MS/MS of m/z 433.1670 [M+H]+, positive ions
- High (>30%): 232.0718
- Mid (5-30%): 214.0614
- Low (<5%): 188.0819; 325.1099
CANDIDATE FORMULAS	C24H21FN4O3 (-0.1 ppm), C17H31Cl2FN2O5 (+0.7 ppm), C15H27ClF2N4O6 (+2.3 ppm), C14H27F6N2O4P (-3.6 ppm), C16H20N10O5 (-4.8 ppm); 102 CHNOPSFCl formulas within 5 ppm
FORMULA	C24H21FN4O3
PRECURSOR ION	C24H22FN4O3+
FRAGMENTS	214.0614 C11H8N3O2+
GROUPS	amide, ketone, methoxy, benzene ring, pyrazole, aryl fluoride
NAME	N-(4-FLUOROPHENYL)-9-(4-METHOXYPHENYL)-8-OXO-4H,5H,6H,7H,8H,9H-PYRAZOLO[3,2-B]QUINAZOLINE-3-CARBOXAMIDE
SMILES	COc1ccc(C2C3=C(CCCC3=O)Nc3c(C(=O)Nc4ccc(F)cc4)cnn32)cc1
INSTRUMENT	Orbitrap ID-X
COLLISION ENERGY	30% (normalized)
